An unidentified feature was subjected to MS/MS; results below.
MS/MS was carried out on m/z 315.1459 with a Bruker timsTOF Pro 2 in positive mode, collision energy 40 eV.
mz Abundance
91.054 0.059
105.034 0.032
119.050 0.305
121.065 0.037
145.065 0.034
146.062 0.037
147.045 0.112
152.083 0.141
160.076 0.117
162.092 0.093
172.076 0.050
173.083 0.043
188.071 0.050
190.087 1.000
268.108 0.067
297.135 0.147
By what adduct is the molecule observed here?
[M+H]+
Proposed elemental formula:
C16H18N4O3
Connectivity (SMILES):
COc1ccnc(NCCN2Cc3ccccc3OCC2=O)n1
